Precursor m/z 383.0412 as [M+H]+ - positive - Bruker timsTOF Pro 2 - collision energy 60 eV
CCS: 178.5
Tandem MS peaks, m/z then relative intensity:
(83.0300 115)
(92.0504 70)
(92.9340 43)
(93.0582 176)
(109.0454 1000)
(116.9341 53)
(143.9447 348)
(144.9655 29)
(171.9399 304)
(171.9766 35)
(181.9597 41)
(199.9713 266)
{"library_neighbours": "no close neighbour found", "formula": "C16H16BrFN2O3", "fragments": "181.9597 C7H5BrN+, 143.9447 C4H3BrN+, 109.0454 C7H6F+", "smiles": "CCn1cc(Br)cc1C(=O)N(CC(=O)O)Cc1ccc(F)cc1", "name": "2-[1-(4-bromo-1-ethyl-1H-pyrrol-2-yl)-N-[(4-fluorophenyl)methyl]formamido]acetic acid"}
